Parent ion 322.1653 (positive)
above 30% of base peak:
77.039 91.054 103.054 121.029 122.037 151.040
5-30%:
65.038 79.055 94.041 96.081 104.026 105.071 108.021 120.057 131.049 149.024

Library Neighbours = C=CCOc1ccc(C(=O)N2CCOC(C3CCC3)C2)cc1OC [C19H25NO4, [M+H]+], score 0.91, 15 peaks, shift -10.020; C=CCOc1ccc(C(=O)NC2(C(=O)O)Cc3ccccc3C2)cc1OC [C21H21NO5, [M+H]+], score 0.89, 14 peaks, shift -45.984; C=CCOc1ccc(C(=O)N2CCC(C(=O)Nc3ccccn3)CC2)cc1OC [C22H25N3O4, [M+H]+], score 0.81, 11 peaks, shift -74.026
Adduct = [M+H]+
Formula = C17H23NO5
Precursor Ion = C17H24NO5+
Diagnostic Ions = 77.039 = phenyl
Smiles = OCC1(O)CCCN(C(=O)c2ccc(OCC=C)c(OC)c2)C1
Name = 3-(hydroxymethyl)-1-[3-methoxy-4-(prop-2-en-1-yloxy)benzoyl]piperidin-3-ol
Instrument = Bruker timsTOF Pro 2
Collision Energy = 60 eV
Ccs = 179.2
